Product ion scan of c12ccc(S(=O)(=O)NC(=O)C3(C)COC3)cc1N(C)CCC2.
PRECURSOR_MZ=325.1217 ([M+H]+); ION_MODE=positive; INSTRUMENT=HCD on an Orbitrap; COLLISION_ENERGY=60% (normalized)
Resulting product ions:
    146.097 100
    147.104 29
    118.065 28
    131.073 27
    164.107 25
    91.054 17
    130.065 13
    117.057 12
    200.038 12
    213.046 11
    136.076 8
    238.041 6
